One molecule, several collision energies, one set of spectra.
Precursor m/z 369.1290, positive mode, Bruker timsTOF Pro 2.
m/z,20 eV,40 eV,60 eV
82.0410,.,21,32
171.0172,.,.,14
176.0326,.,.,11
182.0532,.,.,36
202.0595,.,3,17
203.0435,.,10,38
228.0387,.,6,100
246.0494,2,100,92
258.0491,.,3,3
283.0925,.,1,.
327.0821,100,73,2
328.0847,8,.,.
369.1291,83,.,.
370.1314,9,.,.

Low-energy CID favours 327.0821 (C12H10F3N6O2+), whereas high-energy CID favours 228.0387 (C9H5F3N3O+).
In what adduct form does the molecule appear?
[M+H]+
Fragmentation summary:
327.0821 C12H10F3N6O2+, 246.0494 C9H7F3N3O2+, 228.0387 C9H5F3N3O+, 202.0595 C8H7F3N3+
Empirical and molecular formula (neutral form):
C15H15F3N6O2
Canonical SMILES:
CC(C)n1ncnc1Cn1c(=O)c2ccc(C(F)(F)F)nc2n(C)c1=O
